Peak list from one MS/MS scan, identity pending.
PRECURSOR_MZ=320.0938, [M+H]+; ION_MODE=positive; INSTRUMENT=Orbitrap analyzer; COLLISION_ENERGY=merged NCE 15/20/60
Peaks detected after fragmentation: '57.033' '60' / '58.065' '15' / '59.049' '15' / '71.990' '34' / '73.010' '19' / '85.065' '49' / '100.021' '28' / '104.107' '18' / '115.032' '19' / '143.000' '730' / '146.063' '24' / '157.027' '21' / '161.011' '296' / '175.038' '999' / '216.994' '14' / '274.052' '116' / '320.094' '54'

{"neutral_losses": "C2H6O (ethanol) to 274.052", "formula": "C11H18ClN5O2S", "smiles": "CCOCCCNC(=S)NNC(=O)c1nn(C)cc1Cl"}
